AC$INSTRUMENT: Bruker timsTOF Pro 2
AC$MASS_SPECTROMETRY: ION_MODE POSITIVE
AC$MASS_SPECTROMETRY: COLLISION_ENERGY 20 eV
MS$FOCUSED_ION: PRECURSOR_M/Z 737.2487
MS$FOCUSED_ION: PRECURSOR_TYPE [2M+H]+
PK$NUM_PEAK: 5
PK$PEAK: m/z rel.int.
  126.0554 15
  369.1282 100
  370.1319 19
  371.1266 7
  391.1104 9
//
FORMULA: C17H21FN2O4S
FRAGMENTS: 126.0554 C6H8NO2+
SMILES: Fc1ccccc1CN(C(=O)CN1CCCC1=O)C1CCS(=O)(=O)C1
